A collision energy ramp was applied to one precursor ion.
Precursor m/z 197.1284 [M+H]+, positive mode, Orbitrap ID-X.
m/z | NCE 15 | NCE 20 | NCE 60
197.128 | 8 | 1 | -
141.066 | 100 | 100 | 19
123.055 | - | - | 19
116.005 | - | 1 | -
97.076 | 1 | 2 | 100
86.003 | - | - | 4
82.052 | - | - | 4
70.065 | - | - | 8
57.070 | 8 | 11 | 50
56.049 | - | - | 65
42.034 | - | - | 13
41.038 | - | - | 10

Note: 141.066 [C6H9N2O2+] is the top peak at low CE, replaced by 97.076 [C5H9N2+] once the energy is high.
formula	C10H16N2O2
smiles	Cc1nn(C(C)(C)C)c(C)c1C(=O)O
